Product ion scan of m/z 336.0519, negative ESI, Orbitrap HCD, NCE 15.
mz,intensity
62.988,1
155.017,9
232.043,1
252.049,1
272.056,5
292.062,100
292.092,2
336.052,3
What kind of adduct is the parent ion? [M-H]-. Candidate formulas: C13H14F3NO4S (-1.1 ppm), C14H15F4NS2 (+2.9 ppm), C13H12ClN5O4 (+4.1 ppm); 46 CHNOPSFCl formulas within 5 ppm. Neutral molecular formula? C13H14F3NO4S. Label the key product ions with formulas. 292.062 C12H13F3NO2S-; 272.056 C12H12F2NO2S-; 155.017 C7H7O2S-. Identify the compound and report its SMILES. Cc1cccc(S(=O)(=O)N2CCC(C(=O)O)(C(F)(F)F)C2)c1.
